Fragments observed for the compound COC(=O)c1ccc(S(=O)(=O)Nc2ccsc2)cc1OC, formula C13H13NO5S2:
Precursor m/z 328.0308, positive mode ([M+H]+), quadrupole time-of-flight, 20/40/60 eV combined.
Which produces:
89.0392 4% (C7H5+), 90.0470 8% (C7H6+), 134.0373 20% (C8H6O2+), 148.0532 16% (C9H8O2+), 161.0311 3%, 170.0598 4%, 173.0298 4%, 177.0378 5%, 185.0473 4%, 189.0244 3%, 232.0430 100%, 296.0046 17% (C12H10NO4S2+)
